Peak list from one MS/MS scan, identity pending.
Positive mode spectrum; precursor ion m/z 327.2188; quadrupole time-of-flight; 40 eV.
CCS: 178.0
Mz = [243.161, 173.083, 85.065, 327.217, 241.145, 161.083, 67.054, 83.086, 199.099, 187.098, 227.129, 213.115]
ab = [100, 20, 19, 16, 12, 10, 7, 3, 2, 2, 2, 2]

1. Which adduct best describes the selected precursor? [M+H]+
2. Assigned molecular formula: C19H26N4O
3. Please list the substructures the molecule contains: aniline nitrogen, benzene ring, piperidine
4. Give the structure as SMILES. CC1CCCN(c2nnc(-c3ccccc3)n2CC2CCCO2)C1
5. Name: 3-methyl-1-(4-{[(2R)-oxolan-2-yl]methyl}-5-phenyl-4H-1,2,4-triazol-3-yl)piperidine
